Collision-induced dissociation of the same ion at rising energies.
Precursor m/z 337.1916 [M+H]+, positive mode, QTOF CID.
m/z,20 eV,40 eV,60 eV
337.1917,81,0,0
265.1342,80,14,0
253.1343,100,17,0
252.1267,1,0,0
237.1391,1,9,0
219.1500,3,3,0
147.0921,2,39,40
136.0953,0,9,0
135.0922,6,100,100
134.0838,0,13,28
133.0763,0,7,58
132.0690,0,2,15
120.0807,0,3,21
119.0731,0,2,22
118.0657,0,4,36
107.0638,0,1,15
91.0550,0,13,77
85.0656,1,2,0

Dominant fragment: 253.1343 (C16H17N2O+) at low energy, 135.0922 (C8H11N2+) at high energy.
- What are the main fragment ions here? 265.1342 C17H17N2O+; 253.1343 C16H17N2O+; 147.0921 C9H11N2+; 135.0922 C8H11N2+; 134.0838 C8H10N2+; 133.0763 C8H9N2+; 132.0690 C8H8N2+; 120.0807 C8H10N+
- Molecular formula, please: C21H24N2O2
- Elucidated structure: O=C(Cc1ccccc1)N1CCc2ccc(NC3CCOCC3)cc21
